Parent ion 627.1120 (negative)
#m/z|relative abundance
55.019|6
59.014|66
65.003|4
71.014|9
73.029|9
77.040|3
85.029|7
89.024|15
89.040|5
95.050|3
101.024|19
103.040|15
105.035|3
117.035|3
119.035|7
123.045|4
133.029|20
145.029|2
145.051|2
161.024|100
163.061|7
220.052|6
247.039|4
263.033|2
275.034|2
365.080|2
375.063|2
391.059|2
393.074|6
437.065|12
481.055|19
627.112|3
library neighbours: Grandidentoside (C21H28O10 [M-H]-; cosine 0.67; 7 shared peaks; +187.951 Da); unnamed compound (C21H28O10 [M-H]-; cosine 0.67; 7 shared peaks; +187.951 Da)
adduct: [M-H]-
candidate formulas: C20H25ClF4N10O3S2 (+2.5 ppm), C25H33Cl2F6O3PS (+3.7 ppm), C33H24O13 (-3.8 ppm), C25H27ClF6N4O2S2 (+3.9 ppm); 587 CHNOPSFCl formulas within 5 ppm
formula: C33H24O13
precursor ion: C33H23O13-
fragments: 481.055 C27H13O9-; 437.065 C26H13O7-; 161.024 C9H5O3-; 133.029 C8H5O2-; 103.040 C4H7O3-; 101.024 C4H5O3-; 89.024 C3H5O3-; 59.014 C2H3O2-
class: Coumarin glycosides
smiles: CC1OC(Oc2ccc3ccc(=O)oc3c2-c2c(O)ccc3cc(Oc4ccc5ccc(=O)oc5c4)c(=O)oc23)C(O)C(O)C1O
name: Edgeworoside A
instrument: Orbitrap ID-X, MSn scans merged into one pseudo-MS2
collision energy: NCE 20/30/40/60 merged
